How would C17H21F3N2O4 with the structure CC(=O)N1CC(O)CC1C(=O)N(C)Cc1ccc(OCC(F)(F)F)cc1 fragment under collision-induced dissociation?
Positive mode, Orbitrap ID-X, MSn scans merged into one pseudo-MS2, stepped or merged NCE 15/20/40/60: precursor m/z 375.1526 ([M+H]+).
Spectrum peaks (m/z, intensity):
| m/z | rel. int. | ion |
|---|---|---|
| 43.018 | 2 | C2H3O+ |
| 51.023 | 4 | C4H3+ |
| 58.065 | 3 | C3H8N+ |
| 68.049 | 10 | C4H6N+ |
| 77.038 | 4 | C6H5+ |
| 78.046 | 39 | C6H6+ |
| 79.054 | 3 | C6H7+ |
| 86.060 | 21 | C4H8NO+ |
| 91.054 | 3 | C7H7+ |
| 95.049 | 9 | C6H7O+ |
| 106.041 | 5 | C7H6O+ |
| 107.049 | 36 | C7H7O+ |
| 128.070 | 10 | C6H10NO2+ |
| 156.065 | 21 | C7H10NO3+ |
| 189.052 | 100 | C9H8F3O+ |
